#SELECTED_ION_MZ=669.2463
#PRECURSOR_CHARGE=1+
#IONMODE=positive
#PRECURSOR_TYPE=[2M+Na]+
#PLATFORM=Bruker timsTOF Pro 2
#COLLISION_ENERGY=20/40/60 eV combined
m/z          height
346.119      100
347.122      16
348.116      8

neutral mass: 323.1288
formula: C17H22ClNO3
